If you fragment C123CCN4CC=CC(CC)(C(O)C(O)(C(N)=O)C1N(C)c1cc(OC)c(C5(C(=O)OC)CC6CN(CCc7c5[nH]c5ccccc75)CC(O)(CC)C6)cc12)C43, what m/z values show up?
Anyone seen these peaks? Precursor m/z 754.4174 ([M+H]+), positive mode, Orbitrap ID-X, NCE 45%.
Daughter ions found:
124.112 100 <C8H14N+>; 140.107 34 <C8H14NO+>; 144.080 57; 295.181 40 <C19H23N2O+>; 323.176 30 <C20H23N2O2+>; 337.191 37 <C21H25N2O2+>; 355.202 51 <C21H27N2O3+>; 412.223 58
